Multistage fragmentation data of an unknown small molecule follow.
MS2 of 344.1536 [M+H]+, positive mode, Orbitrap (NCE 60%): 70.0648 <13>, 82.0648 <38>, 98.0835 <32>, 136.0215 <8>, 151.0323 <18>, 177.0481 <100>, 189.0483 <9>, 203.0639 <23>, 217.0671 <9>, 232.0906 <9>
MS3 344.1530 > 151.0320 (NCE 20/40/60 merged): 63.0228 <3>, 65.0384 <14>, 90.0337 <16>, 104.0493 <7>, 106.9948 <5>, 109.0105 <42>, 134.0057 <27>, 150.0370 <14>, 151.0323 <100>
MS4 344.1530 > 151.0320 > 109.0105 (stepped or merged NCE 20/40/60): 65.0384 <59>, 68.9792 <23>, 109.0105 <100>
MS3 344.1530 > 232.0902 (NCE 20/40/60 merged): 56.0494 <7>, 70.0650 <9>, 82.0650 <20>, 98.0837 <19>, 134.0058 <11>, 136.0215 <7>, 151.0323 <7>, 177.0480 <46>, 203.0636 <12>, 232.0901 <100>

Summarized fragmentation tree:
C17H22N5OS+ -(C10H15N3O)-> C7H7N2S+ -(CH2N2)-> C6H5S+
C17H22N5OS+ -(C5H8N2O)-> C12H14N3S+
1. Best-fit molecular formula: C17H21N5OS
2. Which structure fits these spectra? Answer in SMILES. CC(C)c1noc(CN2CCN(c3nsc4ccccc34)CC2)n1
